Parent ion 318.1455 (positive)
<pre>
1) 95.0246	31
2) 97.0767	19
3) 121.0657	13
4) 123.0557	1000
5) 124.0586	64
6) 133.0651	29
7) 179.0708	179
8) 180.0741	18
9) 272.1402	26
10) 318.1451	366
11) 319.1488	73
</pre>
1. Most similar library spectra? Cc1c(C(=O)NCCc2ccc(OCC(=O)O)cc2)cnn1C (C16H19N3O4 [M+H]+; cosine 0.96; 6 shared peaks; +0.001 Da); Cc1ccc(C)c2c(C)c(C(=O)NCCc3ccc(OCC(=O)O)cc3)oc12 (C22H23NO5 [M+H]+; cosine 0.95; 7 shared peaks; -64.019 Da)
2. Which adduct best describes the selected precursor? [M+H]+
3. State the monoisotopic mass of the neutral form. 317.1376
4. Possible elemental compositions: C16H19N3O4 (+2.1 ppm), C19H18F3N (-2.9 ppm), C14H24NO5P (-3.1 ppm); 41 CHNOPSFCl formulas within 10 ppm
5. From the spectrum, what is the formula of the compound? C16H19N3O4
6. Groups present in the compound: carboxylic acid, amide, benzene ring, pyrazole
7. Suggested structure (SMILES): CCn1cc(C(=O)NCCc2ccc(OCC(=O)O)cc2)cn1
8. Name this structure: 2-(4-{2-[(1-ethyl-1H-pyrazol-4-yl)formamido]ethyl}phenoxy)acetic acid
9. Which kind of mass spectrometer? Bruker timsTOF Pro 2
10. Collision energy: 20 eV
11. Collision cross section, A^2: 169.0
